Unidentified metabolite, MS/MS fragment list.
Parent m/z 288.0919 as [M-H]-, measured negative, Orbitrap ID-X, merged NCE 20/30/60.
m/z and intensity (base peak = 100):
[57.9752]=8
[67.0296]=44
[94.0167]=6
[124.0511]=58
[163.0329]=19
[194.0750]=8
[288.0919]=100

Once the [M-H]- adduct is accounted for, M = 288.0919 + 1.0073 = 289.0992 Da.
Only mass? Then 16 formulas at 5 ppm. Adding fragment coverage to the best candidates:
C12H17ClFN3O2 -0.5 ppm, 94%
C10H13F2N5O3 +1.8 ppm, 81%
C13H15N5OS -1.9 ppm, 100%
Record: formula C13H15N5OS; mass accuracy -1.9 ppm; RDBE 9; chosen by fragment support.
Breaking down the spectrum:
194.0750 C9H12N3S-, loss of C4H2N2O
163.0329 C8H7N2S-, loss of C5H7N3O
124.0511 C5H6N3O-, loss of C8H8N2S
67.0296 C3H3N2-, loss of C10H11N3OS
Candidate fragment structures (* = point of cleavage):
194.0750 *N(C)Cc1c(C)nc2sc(C)cn12
163.0329 *Cc1c(C)nc2sc(C)cn12
124.0511 *N(C)C(=O)c1cn[nH]c1
67.0296 *c1cn[nH]c1
Conclusion: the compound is Cc1cn2c(CN(C)C(=O)c3cn[nH]c3)c(C)nc2s1, formula C13H15N5OS.
